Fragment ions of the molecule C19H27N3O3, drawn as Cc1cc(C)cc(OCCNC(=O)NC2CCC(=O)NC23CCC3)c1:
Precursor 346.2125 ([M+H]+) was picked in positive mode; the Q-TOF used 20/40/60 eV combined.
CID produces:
#m/z;intensidade
82.0662;14
87.0560;15
123.0810;14
138.0921;100
155.1185;87
166.1233;78
224.1401;41
346.2136;19
Ion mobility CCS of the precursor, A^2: 177.3
